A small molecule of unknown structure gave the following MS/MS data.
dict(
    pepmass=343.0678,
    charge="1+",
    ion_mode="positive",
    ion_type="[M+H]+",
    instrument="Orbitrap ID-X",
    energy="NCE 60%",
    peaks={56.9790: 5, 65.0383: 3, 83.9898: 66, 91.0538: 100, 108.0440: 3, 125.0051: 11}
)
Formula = C16H14N4OS2
Smiles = c1ccccc1CSCc1nnc2sc(-c3ccoc3C)nn12
